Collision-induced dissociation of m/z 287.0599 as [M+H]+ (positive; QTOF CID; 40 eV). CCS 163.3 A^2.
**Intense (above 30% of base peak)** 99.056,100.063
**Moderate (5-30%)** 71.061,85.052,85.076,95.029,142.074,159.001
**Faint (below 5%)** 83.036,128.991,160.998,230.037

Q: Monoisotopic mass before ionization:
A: 286.0520
Q: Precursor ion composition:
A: C12H13ClFN2O3+
Q: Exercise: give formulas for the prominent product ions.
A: 159.001 C7H5ClFO+, 142.074 C6H10N2O2+, 100.063 C4H8N2O+, 99.056 C4H7N2O+, 95.029 C6H4F+, 85.076 C4H9N2+, 85.052 C4H7NO+, 71.061 C3H7N2+
Q: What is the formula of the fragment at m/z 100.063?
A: C4H8N2O+
Q: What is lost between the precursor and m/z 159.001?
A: C5H8N2O2
Q: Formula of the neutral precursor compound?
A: C12H12ClFN2O3
Q: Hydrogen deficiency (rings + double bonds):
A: 7
Q: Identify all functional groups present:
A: amide; lactam; benzene ring; piperazine; aryl fluoride; aryl chloride
Q: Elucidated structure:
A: O=C1CN(C(=O)COc2ccc(F)cc2Cl)CCN1
Q: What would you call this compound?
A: 4-[2-(2-chloro-4-fluorophenoxy)acetyl]piperazin-2-one
